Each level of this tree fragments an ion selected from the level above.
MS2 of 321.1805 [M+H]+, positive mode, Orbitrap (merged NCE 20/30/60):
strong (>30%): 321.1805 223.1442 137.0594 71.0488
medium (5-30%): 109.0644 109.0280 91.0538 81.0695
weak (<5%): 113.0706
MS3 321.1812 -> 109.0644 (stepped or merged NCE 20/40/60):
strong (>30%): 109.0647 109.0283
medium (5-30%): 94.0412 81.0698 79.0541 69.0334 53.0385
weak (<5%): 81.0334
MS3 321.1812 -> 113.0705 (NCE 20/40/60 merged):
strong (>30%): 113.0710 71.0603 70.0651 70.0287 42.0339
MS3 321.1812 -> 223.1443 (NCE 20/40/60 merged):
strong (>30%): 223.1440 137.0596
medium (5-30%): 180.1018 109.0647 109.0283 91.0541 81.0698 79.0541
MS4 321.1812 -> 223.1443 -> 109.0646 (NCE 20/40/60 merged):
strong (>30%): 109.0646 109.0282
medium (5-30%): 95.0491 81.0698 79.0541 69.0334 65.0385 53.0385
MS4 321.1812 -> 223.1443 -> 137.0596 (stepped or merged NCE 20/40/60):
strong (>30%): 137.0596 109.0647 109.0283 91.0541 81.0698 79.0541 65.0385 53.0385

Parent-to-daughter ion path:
C17H25N2O4+ -(C10H16N2O3)-> C7H9O+
C17H25N2O4+ -(C12H16O3)-> C5H9N2O+
C17H25N2O4+ -(C5H6O2)-> C12H19N2O2+ -(C5H10N2O)-> C7H9O+
C17H25N2O4+ -(C5H6O2)-> C12H19N2O2+ -(C4H10N2)-> C8H9O2+
Write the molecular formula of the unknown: C17H24N2O4
What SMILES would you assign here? CC(C)c1ccoc1C(=O)N1CCN(C(=O)C2CCCO2)CC1
